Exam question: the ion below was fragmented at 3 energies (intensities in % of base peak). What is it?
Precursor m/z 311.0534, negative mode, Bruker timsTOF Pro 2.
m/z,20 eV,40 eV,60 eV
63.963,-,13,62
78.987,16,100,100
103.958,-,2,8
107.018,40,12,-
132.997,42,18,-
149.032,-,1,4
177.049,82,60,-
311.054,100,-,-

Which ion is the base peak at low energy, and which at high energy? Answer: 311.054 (C13H15N2O3S2-) and 78.987 (CH3O2S-), respectively.
How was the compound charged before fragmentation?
[M-H]-
What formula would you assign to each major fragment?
177.049 C9H9N2S-; 132.997 C4H5O3S-; 107.018 C3H7O2S-; 78.987 CH3O2S-; 63.963 O2S-
Molecular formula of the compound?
C13H16N2O3S2
Name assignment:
N-(4,7-dimethyl-1,3-benzothiazol-2-yl)-2-(ethanesulfonyl)acetamide
Inferred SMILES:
CCS(=O)(=O)CC(=O)Nc1nc2c(C)ccc(C)c2s1
